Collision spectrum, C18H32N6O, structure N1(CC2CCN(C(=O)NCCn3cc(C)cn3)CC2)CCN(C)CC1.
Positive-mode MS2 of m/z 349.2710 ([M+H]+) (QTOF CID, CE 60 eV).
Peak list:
70.030:4 80.050:3 82.066:3 83.062:16 98.097:100
99.056:5 109.077:80 113.108:4 124.113:6 152.082:65
167.119:12 181.170:4
Collision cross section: 179.6
